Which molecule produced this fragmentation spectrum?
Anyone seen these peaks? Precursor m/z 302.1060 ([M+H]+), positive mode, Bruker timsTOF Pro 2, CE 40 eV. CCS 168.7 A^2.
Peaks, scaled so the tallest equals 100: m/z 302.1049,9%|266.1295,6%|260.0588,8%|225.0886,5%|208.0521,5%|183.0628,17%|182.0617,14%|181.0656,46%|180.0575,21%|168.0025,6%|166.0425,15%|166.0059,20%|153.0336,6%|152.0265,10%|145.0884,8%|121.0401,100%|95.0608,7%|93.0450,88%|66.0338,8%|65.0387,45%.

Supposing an [M+H]+ ion, M works out to 302.1060 - 1.0073 = 301.0987 Da.
formula_candidates=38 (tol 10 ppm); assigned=C16H16ClN3O; error=+1.8 ppm; rdbe=10
Fragment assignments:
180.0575 C10H11ClN+, loss of C6H6N2O
166.0425 C9H9ClN+, loss of C7H8N2O
166.0059 C8H5ClNO+, loss of C8H12N2
152.0265 C8H7ClN+, loss of C8H10N2O
145.0884 C10H11N+, loss of C6H6ClN2O
121.0401 C6H5N2O+, loss of C10H12ClN
93.0450 C5H5N2+, loss of C11H12ClNO
Fragment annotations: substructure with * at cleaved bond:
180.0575 *N1CCCCc2cc(Cl)ccc21
145.0884 *c1ccc2c(c1)CCCCN2*
121.0401 *C(=O)c1ccc(C)nn1
93.0450 *c1ccc(C)nn1
Compound: Cc1ccc(C(=O)N2CCCCc3cc(Cl)ccc32)nn1; Formula: C16H16ClN3O
